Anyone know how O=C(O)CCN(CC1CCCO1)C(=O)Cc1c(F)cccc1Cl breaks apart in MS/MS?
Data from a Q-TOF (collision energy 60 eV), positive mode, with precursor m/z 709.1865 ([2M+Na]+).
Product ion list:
High, above 30% of base peak: 366.088 [C16H19ClFNNaO4+] 178.084 [C8H13NNaO2+]. Mid, 5-30%: 196.094 [C8H15NNaO3+] 136.072 [C6H11NNaO+] 136.077. Low, below 5%: 114.093 [C6H12NO+].
